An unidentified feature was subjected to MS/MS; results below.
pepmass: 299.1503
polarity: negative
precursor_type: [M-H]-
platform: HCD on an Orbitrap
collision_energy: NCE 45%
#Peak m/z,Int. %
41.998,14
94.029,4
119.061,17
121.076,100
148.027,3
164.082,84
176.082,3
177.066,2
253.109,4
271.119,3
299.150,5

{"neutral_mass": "300.1586", "neutral_losses": "C2H6O (ethanol) to 253.109", "formula": "C16H20N4O2", "rdbe": "9", "groups": "amide; pyridine; pyrazole", "name": "N-[(2-ETHOXYPYRIDIN-3-YL)METHYL]-4,5,6,7-TETRAHYDRO-1H-INDAZOLE-3-CARBOXAMIDE", "smiles": "CCOc1ncccc1CNC(=O)c1n[nH]c2c1CCCC2"}
